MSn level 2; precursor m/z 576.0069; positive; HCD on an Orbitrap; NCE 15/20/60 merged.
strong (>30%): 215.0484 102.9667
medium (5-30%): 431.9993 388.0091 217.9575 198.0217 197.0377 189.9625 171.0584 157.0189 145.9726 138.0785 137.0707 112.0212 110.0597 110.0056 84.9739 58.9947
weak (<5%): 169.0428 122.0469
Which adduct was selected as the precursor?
[M+H]+
Proposed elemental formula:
C17H17N7O8S4
Which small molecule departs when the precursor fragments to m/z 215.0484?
C9H7N5O5S3
What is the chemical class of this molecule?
Organoheterocyclic compounds > Lactams > Beta lactams
Present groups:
carboxylic acid, amide, lactam, methoxy, thioether
Compound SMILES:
COC1(NC(=O)C2SC(=C(C(N)=O)C(=O)O)S2)C(=O)N2C(C(=O)O)=C(CSc3nnnn3C)CSC21
Name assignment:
cefotetan
